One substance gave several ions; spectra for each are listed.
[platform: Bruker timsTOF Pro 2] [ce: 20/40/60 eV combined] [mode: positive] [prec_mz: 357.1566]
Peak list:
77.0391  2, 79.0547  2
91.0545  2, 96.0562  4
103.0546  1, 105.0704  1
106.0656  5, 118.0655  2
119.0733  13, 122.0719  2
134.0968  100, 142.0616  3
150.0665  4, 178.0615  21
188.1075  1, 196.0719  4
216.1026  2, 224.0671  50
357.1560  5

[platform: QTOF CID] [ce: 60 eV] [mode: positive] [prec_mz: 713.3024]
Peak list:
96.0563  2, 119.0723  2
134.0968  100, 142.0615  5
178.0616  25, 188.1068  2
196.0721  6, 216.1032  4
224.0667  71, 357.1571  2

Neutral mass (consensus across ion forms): 356.1493 from 357.1566 as [M+H]+, 356.1476 from 713.3024 as [2M+H]+
Give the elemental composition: C18H20N4O4. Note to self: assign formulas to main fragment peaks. from the [M+H]+ precursor, 224.0671 C9H10N3O4+; 178.0615 C8H8N3O2+; 134.0968 C9H12N+; 119.0733 C8H9N+; 106.0656 C7H8N+. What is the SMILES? N(C(=O)C1CC(=O)N(c2ccc(CC)cc2)C1)c1ccn(CC(=O)O)n1.
